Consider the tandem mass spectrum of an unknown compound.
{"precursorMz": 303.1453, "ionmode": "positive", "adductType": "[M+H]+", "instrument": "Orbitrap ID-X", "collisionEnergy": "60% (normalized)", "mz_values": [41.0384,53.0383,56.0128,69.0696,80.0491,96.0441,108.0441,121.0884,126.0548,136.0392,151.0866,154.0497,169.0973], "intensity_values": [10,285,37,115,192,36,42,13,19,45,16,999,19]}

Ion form [M+H]+; neutral M computed as 303.1453 - 1.0073 = 302.1380.
Only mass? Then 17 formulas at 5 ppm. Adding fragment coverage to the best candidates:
C15H18N4O3 +0.4 ppm, 100%
C10H19ClN8O +3.3 ppm, 99%
C12H19FN4O4 -3.3 ppm, 100%
Tied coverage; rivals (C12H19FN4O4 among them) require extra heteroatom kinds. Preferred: C15H18N4O3, +0.4 ppm, RDBE 9.
Fragment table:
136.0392 C7H6NO2+, loss of C8H13N3O
108.0441 C6H6NO+, loss of C9H13N3O2
96.0441 C5H6NO+, loss of C10H13N3O2
80.0491 C5H6N+, loss of C10H13N3O3
69.0696 C5H9+, loss of C10H10N4O3
56.0128 C2H2NO+, loss of C13H17N3O2
53.0383 C4H5+, loss of C11H14N4O3
Fragment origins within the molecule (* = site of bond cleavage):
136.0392 *C(=O)c1coc(C2CC2)n1
108.0441 *c1coc(C2CC2)n1
69.0696 *C1CCCC1
56.0128 *CNC(*)=O
Record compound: N-[(5-cyclopentyl-1,2,4-oxadiazol-3-yl)methyl]-2-cyclopropyl-1,3-oxazole-4-carboxamide [C15H18N4O3] o1cc(C(=O)NCc2noc(C3CCCC3)n2)nc1C1CC1
Class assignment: Carboxylic acid derivatives
